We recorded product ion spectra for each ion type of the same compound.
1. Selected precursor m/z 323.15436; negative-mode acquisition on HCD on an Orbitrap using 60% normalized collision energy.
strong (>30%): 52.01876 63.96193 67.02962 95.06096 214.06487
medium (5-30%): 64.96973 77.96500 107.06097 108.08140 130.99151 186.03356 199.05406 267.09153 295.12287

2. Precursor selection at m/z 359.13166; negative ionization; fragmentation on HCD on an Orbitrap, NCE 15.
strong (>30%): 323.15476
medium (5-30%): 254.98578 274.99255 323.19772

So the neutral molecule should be 324.1616 from 323.15436 as [M-H]-, 324.1623 from 359.13166 as [M+Cl]-.
- Formula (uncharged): C15H24N4O2S
- Fragment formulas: from the [M-H]- precursor, 214.06487 C8H12N3O2S-, 95.06096 C5H7N2-, 67.02962 C3H3N2-, 63.96193 O2S-, 52.01876 C3H2N-
- What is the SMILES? O=S(=O)(NC1CCNC12CCC2)c1ccnn1CC1CCC1
